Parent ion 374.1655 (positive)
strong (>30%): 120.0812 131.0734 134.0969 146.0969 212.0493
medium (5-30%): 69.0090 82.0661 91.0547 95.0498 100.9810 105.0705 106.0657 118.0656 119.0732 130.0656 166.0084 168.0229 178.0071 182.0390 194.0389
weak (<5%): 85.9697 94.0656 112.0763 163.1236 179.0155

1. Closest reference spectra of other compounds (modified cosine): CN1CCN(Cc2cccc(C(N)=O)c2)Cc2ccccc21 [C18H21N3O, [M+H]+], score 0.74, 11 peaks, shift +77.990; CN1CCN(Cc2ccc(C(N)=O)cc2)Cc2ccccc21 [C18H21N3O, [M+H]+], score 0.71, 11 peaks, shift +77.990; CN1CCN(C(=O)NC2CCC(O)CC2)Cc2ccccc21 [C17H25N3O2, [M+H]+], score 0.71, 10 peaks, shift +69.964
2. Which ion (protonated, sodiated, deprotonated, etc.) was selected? [M+H]+
3. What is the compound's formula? C18H23N5O2S
4. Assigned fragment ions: 194.0389 C8H8N3OS+; 146.0969 C10H12N+; 134.0969 C9H12N+; 131.0734 C9H9N+; 120.0812 C8H10N+
5. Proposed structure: CN1CCN(C(=O)Nc2nnc(C3CCOCC3)s2)Cc2ccccc21
6. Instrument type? Bruker timsTOF Pro 2
7. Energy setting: 60 eV
8. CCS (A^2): 190.2
